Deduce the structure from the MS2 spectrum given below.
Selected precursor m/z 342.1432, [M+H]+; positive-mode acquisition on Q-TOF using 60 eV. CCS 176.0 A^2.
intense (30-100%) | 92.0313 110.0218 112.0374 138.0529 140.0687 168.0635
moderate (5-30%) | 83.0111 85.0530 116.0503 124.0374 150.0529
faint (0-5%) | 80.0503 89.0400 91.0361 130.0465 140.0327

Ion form [M+H]+; neutral M computed as 342.1432 - 1.0073 = 341.1359.
formula_candidates=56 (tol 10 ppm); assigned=C16H18F3N3O2; error=+2.4 ppm; rdbe=8
Interpreting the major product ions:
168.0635 C6H9F3NO+, loss of C10H10N2O
150.0529 C6H7F3N+, loss of C10H12N2O2
140.0687 C5H9F3N+, loss of C11H10N2O2
138.0529 C5H7F3N+, loss of C11H12N2O2
112.0374 C3H5F3N+, loss of C13H14N2O2
110.0218 C3H3F3N+, loss of C13H16N2O2
92.0313 C3H4F2N+, loss of C13H15FN2O2
Everything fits CN(Cc1cccc(C#N)c1)C(=O)C1COCCN1CC(F)(F)F, a C16H18F3N3O2 molecule.
